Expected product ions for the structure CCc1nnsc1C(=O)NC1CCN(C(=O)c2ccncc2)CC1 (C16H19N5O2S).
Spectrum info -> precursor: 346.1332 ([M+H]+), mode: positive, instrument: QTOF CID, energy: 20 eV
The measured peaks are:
mz, Abund
106.029, 0.22
113.006, 0.32
189.103, 1.00
204.113, 0.18
206.129, 0.23
230.165, 0.28
232.108, 0.15
318.127, 0.98
CCS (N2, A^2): 193.9
